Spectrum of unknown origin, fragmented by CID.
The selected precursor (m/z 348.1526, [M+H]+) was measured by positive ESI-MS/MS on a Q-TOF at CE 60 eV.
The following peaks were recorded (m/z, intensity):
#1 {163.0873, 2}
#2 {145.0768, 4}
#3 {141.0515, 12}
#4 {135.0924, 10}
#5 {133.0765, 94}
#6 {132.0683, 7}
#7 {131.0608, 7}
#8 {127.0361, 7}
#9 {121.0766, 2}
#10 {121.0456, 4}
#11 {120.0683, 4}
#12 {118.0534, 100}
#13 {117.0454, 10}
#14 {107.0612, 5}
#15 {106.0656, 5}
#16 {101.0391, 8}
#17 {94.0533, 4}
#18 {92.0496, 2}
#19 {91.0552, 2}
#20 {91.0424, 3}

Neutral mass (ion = [M+H]+): 348.1526 - 1.0073 = 347.1453 Da.
61 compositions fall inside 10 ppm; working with C18H19F2N3O2 (+2.3 ppm; RDBE 10).
Working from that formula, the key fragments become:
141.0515 C8H7F2+, loss of C10H13N3O2
133.0765 C8H9N2+, loss of C10H11F2NO2
132.0683 C8H8N2+, loss of C10H12F2NO2
131.0608 C8H7N2+, loss of C10H13F2NO2
127.0361 C7H5F2+, loss of C11H15N3O2
106.0656 C7H8N+, loss of C11H12F2N2O2
101.0391 C8H5+, loss of C10H15F2N3O2
Pieces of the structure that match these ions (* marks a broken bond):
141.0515 *CCc1cccc(F)c1F
127.0361 *Cc1cccc(F)c1F
Everything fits O=C(CCc1cccc(F)c1F)NC1(c2ncccn2)CCOCC1, a C18H19F2N3O2 molecule.
